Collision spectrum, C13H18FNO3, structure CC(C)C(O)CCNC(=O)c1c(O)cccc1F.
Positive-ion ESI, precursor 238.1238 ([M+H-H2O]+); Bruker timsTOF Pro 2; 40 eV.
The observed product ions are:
139.0197;100 111.0248;25 156.0457;17 83.0358;17 111.9927;2
Collision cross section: 156.8
